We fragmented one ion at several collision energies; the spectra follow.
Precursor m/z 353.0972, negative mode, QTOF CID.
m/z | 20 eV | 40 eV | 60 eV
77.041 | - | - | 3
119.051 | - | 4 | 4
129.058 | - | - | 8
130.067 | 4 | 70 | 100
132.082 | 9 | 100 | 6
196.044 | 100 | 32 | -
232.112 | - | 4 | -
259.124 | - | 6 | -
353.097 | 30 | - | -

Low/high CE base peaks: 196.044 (C9H10NO2S-) / 130.067 (C9H8N-).
Adduct	[M-H]-
Fragments	196.044 C9H10NO2S-, 132.082 C9H10N-, 130.067 C9H8N-
Formula	C19H18N2O3S
Smiles	Cc1[nH]c2ccccc2c1C(=O)N(C)C1CS(=O)(=O)c2ccccc21
